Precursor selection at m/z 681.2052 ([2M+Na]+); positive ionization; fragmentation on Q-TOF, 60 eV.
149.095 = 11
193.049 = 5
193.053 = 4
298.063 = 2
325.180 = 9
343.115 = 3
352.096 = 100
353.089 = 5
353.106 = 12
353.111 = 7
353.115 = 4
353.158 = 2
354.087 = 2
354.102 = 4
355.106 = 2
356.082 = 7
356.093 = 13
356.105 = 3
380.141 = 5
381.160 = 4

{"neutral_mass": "329.1086", "formula": "C18H19NO3S", "precursor_ion": "C36H38N2NaO6S2+", "fragments": "149.095 C10H13O+", "rdbe": "10", "smiles": "COC(=O)C1(c2ccccc2)CCN(C(=O)c2ccsc2)CC1"}
